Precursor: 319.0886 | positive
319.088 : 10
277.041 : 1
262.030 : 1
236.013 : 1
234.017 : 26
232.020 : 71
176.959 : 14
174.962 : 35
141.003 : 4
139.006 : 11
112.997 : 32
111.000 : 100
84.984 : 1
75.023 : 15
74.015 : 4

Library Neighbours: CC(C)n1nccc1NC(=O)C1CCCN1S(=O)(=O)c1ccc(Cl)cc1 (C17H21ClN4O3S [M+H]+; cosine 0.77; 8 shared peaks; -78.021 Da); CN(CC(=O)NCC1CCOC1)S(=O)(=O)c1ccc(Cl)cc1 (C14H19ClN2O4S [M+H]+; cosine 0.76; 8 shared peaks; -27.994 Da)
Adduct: [M+H]+
Neutral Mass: 318.0805
Candidate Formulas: C13H19ClN2O3S (+2.6 ppm), C12H19N2O4PS (+3.2 ppm), C7H17F2N6O2PS (-8.2 ppm), C14H9F3N6 (-8.7 ppm), C13H16ClFN2O4 (+9.6 ppm); 76 CHNOPSFCl formulas within 10 ppm
Formula: C13H19ClN2O3S
Precursor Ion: C13H20ClN2O3S+
Fragments: 232.020 C9H11ClNO2S+; 174.962 C6H4ClO2S+; 111.000 C6H4Cl+
Smiles: CCN(CC(=O)NC(C)C)S(=O)(=O)c1ccccc1Cl
Instrument: Bruker timsTOF Pro 2
Collision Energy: 20/40/60 eV combined
Ccs: 166.8
